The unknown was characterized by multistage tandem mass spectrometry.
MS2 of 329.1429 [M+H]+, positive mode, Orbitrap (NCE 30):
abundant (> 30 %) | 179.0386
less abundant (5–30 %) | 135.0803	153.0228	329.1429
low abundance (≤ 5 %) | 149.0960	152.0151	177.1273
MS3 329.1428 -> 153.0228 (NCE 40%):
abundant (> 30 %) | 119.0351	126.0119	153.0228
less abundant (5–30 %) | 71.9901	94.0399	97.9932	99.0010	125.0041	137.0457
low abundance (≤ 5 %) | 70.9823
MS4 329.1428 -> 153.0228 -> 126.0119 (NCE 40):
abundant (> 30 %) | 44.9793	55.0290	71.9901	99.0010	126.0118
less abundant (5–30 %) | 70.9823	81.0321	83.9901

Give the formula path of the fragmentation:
C17H21N4OS+ -(C12H16O)-> C5H5N4S+ -(CHN)-> C4H4N3S+
Question: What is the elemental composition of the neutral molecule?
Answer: C17H20N4OS
Question: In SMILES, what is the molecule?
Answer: C(CSc1ncnc2nc[nH]c12)Oc1cc(C)ccc1C(C)C
